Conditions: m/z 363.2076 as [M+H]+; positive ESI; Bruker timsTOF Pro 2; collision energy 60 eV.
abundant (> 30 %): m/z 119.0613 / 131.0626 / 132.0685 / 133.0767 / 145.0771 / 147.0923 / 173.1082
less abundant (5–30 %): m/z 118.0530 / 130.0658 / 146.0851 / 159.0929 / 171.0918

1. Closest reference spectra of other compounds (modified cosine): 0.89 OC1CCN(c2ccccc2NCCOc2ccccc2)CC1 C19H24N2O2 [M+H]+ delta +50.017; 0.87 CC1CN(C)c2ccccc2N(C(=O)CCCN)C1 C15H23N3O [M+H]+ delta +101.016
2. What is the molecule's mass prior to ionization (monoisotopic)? 362.1994
3. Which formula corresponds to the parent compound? C23H26N2O2
4. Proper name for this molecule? 1-(2-{[2-(naphthalen-2-yloxy)ethyl]amino}phenyl)piperidin-4-ol
5. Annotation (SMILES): OC1CCN(c2ccccc2NCCOc2ccc3ccccc3c2)CC1
